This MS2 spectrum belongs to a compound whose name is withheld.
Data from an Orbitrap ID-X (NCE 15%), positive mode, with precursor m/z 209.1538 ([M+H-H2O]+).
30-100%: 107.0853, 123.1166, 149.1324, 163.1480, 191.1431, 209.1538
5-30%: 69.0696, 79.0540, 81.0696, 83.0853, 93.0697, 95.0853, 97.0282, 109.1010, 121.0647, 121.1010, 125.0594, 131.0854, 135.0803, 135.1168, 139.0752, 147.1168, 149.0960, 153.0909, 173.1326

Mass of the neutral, [M+H-H2O]+ basis: 209.1538 + 17.0033 = 226.1571 Da
C13H22O3 (+0.9 ppm, RDBE 3) is the single formula within the 5 ppm limit.
Explaining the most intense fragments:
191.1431 C13H19O+, loss of water (H2O)
173.1326 C13H17+, loss of two waters (H4O2)
163.1480 C12H19+, loss of formic acid (or H2O + CO) (CH2O2)
149.1324 C11H17+, loss of C2H4O2
123.1166 C9H15+, loss of C4H6O2
107.0853 C8H11+, loss of C5H10O2
69.0696 C5H9+, loss of C8H12O2
Fragment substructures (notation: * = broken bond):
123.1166 *CCCCCC(*)(C)CC
Compound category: Organoheterocyclic compounds > Dihydrofurans > Furanones
It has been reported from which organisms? Streptomyces koyangensis, Streptomyces albidoflavus
Result: (2S)-2-(6-hydroxy-6-methyloctyl)-2H-furan-5-one | C13H22O3 | CCC(C)(O)CCCCCC1C=CC(=O)O1
